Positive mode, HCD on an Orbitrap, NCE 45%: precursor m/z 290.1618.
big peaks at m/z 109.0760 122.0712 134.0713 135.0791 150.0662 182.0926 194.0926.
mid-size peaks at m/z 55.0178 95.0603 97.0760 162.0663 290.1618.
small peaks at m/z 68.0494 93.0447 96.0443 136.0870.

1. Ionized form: [M+H]+
2. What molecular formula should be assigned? C14H19N5O2
3. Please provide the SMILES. COC(=O)C1CCc2nnc(Cn3nc(C)cc3C)n2C1
